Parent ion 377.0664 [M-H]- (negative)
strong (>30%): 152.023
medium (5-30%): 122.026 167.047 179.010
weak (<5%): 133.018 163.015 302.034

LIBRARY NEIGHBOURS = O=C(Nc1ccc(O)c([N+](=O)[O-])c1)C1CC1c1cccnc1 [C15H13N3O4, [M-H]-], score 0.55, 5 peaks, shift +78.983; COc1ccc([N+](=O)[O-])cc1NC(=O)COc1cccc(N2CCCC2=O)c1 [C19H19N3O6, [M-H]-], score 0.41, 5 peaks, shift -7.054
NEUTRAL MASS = 378.0731
CANDIDATE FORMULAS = C16H15ClN4O5 (+1.5 ppm), C10H19FN2O10S (-2.0 ppm), C9H17F3N6O3S2 (-5.0 ppm), C11H24Cl2N4O2S2 (+5.0 ppm), C16H16FN4O2PS (+5.6 ppm); 171 CHNOPSFCl formulas within 10 ppm
FORMULA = C16H15ClN4O5
FRAGMENTS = 179.010 C7H3N2O4-; 167.047 C7H7N2O3-; 122.026 C6H4NO2-
GROUPS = amide, methoxy, aniline nitrogen, nitro, benzene ring, aryl chloride
SMILES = COc1cc([N+](=O)[O-])ccc1NC(=O)CNc1ccc(Cl)c(C(N)=O)c1
INSTRUMENT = Bruker timsTOF Pro 2
COLLISION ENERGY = 40 eV
CCS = 190.9
